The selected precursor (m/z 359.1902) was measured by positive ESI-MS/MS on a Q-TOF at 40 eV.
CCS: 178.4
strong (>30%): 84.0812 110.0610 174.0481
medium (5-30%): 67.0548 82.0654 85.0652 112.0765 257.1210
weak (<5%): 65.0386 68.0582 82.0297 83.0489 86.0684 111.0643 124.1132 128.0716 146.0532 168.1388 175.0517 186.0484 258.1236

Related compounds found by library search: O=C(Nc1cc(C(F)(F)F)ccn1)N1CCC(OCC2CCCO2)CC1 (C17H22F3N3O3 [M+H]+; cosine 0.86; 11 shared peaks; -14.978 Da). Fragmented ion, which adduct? [M+H]+. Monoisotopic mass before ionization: 358.1816. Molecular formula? C16H24F2N4O3. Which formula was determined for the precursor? C16H25F2N4O3+. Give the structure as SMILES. O=C(Nc1cnn(CC(F)F)c1)N1CCC(OCC2CCCO2)CC1.
